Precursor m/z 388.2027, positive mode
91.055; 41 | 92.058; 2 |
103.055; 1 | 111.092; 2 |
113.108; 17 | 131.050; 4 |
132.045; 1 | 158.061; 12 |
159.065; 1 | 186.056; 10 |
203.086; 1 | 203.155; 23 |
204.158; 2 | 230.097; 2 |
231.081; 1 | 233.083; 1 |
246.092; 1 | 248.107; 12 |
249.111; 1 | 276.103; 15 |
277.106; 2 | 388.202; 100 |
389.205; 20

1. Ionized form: [M+H]+
2. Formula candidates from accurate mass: C16H27ClFN7O (+1.2 ppm), C24H25N3O2 (+1.9 ppm), C18H36Cl2FNS (+6.4 ppm), C18H30FN3O3S (-9.7 ppm); 73 CHNOPSFCl formulas within 10 ppm
3. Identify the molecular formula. C24H25N3O2
4. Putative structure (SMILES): O=C(Cc1cc2ccccc2c(=O)[nH]1)N1CC2CN(Cc3ccccc3)CC2C1
5. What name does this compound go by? 3-{2-[(3aR,6aS)-5-benzyl-octahydropyrrolo[3,4-c]pyrrol-2-yl]-2-oxoethyl}-1,2-dihydroisoquinolin-1-one
6. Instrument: Bruker timsTOF Pro 2
7. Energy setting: stepped 20/40/60 eV
8. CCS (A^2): 189.6
